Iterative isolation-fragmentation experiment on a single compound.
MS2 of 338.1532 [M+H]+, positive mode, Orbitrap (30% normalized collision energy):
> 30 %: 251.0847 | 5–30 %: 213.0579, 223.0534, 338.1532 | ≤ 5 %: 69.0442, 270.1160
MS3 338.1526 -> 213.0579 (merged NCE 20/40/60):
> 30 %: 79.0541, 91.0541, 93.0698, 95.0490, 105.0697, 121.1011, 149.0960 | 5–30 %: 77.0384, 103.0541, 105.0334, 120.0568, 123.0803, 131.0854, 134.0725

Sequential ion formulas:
C16H24N3O3S+ -(C6H11N3)-> C10H13O3S+
Based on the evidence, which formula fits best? C16H23N3O3S
Translate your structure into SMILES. CCOc1ccc(S(=O)(=O)NCCCn2ccnc2)c(C)c1C
